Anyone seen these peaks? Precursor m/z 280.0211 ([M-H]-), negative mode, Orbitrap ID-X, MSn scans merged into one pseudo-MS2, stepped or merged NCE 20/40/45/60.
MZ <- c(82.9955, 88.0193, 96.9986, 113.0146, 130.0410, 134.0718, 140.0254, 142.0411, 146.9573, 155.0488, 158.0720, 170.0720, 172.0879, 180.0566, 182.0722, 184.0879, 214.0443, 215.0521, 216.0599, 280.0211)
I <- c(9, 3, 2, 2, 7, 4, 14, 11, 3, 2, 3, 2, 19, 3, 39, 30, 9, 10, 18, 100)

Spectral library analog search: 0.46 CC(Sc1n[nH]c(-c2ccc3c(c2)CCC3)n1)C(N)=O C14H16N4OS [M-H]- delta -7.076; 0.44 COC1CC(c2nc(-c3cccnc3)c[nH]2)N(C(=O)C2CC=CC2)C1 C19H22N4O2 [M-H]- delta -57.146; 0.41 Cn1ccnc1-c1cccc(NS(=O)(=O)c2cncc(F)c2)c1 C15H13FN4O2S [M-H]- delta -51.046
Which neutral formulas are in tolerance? C6H11F4N3OS2 (+1.5 ppm), C7H11ClF3NO5 (+2.1 ppm), C11H11N3O2S2 (-3.2 ppm), C9H2F3N7O (+3.9 ppm); 23 CHNOPSFCl formulas within 5 ppm
Formula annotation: C11H11N3O2S2
Rings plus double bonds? 8
Assigned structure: O=S(=O)(Nc1cnc(C2CC2)nc1)c1ccsc1
